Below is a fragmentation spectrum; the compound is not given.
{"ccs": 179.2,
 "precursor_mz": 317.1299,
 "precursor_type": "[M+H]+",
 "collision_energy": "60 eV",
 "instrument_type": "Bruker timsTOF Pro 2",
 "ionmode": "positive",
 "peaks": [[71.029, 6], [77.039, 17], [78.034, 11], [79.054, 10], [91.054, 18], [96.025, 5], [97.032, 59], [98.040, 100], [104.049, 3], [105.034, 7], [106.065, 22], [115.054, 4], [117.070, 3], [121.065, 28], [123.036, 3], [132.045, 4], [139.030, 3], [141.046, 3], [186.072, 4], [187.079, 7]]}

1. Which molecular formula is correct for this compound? C17H17FN2O3
2. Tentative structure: COC(=O)C(C)C(NC(=O)c1ccncc1F)c1ccccc1
